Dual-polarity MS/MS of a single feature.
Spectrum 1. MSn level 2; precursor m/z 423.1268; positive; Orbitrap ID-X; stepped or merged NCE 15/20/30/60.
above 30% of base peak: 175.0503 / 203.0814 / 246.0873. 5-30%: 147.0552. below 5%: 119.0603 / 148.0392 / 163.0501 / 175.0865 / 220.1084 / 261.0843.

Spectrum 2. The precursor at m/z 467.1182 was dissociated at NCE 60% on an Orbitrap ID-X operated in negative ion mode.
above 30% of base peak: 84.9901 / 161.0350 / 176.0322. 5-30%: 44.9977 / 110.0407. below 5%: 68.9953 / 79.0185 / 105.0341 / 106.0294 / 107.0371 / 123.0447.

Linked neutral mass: 422.1195 from 423.1268 as [M+H]+, 422.1200 from 467.1182 as [M+HCOO]-
1. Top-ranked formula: C19H17F3N4O4
2. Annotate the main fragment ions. from the [M+H]+ precursor, 246.0873 C12H12N3O3+, 203.0814 C11H11N2O2+, 175.0503 C9H7N2O2+, 163.0501 C8H7N2O2+, 147.0552 C8H7N2O+
3. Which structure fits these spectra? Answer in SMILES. O=C(NCCCn1nc(-c2ccco2)ccc1=O)Nc1ccc(OC(F)(F)F)cc1
